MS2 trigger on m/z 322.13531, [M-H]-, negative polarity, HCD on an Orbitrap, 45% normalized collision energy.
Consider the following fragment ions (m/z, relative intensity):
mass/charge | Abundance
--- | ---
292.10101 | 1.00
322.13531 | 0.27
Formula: C19H18FN3O
Class: Indoles
Smiles: CNCc1ccc(-c2[nH]c3cc(F)cc4c3c2CCNC4=O)cc1
Name: Rucaparib
